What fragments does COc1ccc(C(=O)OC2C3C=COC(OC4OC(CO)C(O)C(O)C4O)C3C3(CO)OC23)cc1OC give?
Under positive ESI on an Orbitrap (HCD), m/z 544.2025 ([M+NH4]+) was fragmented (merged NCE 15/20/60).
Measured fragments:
69.033 = 38 C4H5O+
79.054 = 92 C6H7+
81.033 = 34 C5H5O+
81.070 = 93 C6H9+
85.028 = 32 C4H5O2+
91.054 = 127 C7H7+
95.049 = 59 C6H7O+
107.049 = 24 C7H7O+
109.065 = 56 C7H9O+
119.049 = 64 C8H7O+
121.028 = 47 C7H5O2+
137.060 = 45 C8H9O2+
147.044 = 24 C9H7O2+
155.070 = 52 C8H11O3+
165.055 = 859 C9H9O3+
183.065 = 999 C9H11O4+
329.102 = 29 C18H17O6+
347.113 = 56 C18H19O7+
365.123 = 82 C18H21O8+
466.147 = 126 C22H26O11+
